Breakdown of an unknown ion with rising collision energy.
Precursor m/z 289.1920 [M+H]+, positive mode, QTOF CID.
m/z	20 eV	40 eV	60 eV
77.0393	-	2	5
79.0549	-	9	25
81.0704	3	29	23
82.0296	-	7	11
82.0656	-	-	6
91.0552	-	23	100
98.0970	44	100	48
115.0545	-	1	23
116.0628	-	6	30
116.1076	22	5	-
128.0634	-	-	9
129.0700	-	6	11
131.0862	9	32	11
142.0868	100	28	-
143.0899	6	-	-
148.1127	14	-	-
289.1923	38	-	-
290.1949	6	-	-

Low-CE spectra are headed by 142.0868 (C7H12NO2+); high-CE spectra are headed by 91.0552 (C7H7+).
Q: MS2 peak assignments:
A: 148.1127 C10H14N+; 142.0868 C7H12NO2+; 131.0862 C10H11+; 129.0700 C10H9+; 116.1076 C6H14NO+; 116.0628 C9H8+; 115.0545 C9H7+; 98.0970 C6H12N+
Q: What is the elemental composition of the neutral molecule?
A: C17H24N2O2
Q: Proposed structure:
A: CC1CC(O)CN(C(=O)NCC2CC2c2ccccc2)C1
